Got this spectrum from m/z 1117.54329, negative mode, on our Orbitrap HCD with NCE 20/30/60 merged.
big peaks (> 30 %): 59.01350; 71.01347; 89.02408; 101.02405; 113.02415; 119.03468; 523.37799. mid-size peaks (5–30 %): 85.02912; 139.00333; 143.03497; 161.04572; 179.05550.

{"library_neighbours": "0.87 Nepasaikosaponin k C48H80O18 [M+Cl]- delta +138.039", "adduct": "[M-H]-", "formula": "C54H86O24", "diagnostic_ions": "113.02415 = hexuronic-acid or hexose ring fragment, 59.01350 = acetate or sugar cross-ring ion", "rdbe": "12", "smiles": "CC1(C)CCC2(C(=O)OC3OC(CO)C(O)C(O)C3O)CCC3(C)C(=CCC4C5(C)CCC(OC6OC(C(=O)O)C(OC7OC(CO)C(O)C(O)C7O)C(O)C6OC6OC(CO)C(O)C(O)C6O)C(C)(C)C5CCC43C)C2C1", "reported_from": "Polyscias fruticosa"}
